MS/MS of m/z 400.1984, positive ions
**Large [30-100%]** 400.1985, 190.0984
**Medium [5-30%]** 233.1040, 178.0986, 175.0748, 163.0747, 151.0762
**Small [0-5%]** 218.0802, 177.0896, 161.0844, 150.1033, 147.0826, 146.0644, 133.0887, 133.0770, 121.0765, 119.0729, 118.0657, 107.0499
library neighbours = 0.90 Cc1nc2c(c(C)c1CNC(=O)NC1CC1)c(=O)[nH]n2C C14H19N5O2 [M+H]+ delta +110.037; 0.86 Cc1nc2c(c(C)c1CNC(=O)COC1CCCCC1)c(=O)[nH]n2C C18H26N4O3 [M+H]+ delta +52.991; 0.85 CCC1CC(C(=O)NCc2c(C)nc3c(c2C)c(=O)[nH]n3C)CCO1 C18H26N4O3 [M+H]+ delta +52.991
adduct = [M+H]+
formula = C20H25N5O4
fragments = 233.1040 C11H13N4O2+; 190.0984 C10H12N3O+; 178.0986 C9H12N3O+
smiles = COc1ccc(CNC(=O)NCc2c(C)nc3c(c2C)c(=O)[nH]n3C)cc1OC
instrument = Bruker timsTOF Pro 2
collision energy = 20/40/60 eV combined
ccs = 181.6
